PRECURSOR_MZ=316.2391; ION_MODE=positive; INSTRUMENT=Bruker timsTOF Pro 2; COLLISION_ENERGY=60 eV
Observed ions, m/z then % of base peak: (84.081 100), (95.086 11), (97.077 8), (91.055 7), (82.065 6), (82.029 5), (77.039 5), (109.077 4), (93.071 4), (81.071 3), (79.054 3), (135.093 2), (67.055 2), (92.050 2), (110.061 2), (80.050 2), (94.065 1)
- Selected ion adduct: [M+H]+
- Determine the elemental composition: C19H29N3O
- Please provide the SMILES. C1(C(CC(=O)N2CCCC(n3nc(C)cc3C)C2)C2CC2)CC1
